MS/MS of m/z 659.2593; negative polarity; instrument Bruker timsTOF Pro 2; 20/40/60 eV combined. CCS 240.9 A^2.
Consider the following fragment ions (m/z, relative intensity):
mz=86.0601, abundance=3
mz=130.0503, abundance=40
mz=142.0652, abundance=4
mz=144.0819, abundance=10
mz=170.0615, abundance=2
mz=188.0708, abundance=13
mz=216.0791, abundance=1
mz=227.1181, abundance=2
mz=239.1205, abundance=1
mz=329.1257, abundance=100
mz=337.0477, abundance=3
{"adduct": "[2M-H]-", "formula": "C16H18N4O4", "smiles": "Cc1c(CC(=O)N2CCOCC2C(=O)O)nnn1-c1ccccc1"}
